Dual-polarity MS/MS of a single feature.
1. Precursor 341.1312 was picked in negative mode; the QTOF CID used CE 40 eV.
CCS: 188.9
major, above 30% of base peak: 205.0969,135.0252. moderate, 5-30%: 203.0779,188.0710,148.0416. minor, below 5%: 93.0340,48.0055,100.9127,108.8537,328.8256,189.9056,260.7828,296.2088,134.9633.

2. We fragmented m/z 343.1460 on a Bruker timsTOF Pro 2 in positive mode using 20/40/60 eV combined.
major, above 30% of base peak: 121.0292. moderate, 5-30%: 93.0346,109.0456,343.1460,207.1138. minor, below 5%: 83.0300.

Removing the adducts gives 342.1385 from 341.1312 as [M-H]-; 342.1387 from 343.1460 as [M+H]+.
Formula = C19H19FN2O3
Fragments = from the [M+H]+ precursor, 109.0456 C7H6F+
Smiles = O=C(Cc1cccc(F)c1)N1CCN(C(=O)c2cccc(O)c2)CC1
